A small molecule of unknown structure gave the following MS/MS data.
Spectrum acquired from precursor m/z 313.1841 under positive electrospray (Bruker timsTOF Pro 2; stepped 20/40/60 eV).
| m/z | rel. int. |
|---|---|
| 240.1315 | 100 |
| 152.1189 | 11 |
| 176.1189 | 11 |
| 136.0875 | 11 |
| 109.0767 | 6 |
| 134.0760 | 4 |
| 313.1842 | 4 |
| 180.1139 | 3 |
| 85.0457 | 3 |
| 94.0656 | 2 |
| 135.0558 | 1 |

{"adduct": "[M+H]+", "formula": "C15H22F2N4O", "smiles": "CN(C)C(=O)C1c2cnn(C)c2CCN1CC1CC(F)(F)C1"}
